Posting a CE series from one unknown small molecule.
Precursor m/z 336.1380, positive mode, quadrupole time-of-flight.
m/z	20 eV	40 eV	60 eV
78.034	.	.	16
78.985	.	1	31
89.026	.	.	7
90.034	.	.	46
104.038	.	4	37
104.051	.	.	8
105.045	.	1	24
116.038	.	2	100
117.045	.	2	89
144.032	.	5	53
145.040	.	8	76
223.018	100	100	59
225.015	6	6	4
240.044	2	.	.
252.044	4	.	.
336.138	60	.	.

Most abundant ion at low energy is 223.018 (C9H7N2O3S+); at high energy it is 116.038 (C7H4N2+).
{"adduct": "[M+H]+", "fragments": "223.018 C9H7N2O3S+, 145.040 C8H5N2O+, 144.032 C8H4N2O+, 117.045 C7H5N2+, 116.038 C7H4N2+, 78.985 CH3O2S+, 78.034 C5H4N+", "formula": "C16H21N3O3S", "smiles": "CC(C)C1CCCN1C(=O)c1nc(S(C)(=O)=O)n2ccccc12"}
